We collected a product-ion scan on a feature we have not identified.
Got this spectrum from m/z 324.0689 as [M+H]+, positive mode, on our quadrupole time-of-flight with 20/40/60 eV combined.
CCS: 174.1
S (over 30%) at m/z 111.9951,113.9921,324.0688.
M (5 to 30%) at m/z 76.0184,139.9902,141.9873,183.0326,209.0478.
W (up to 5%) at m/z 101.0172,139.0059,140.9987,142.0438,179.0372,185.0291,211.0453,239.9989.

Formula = C13H14ClN5OS
Smiles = Cc1nsc(N2CCN(C(=O)c3ccc(Cl)cn3)CC2)n1
Name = 1-(5-chloropyridine-2-carbonyl)-4-(3-methyl-1,2,4-thiadiazol-5-yl)piperazine
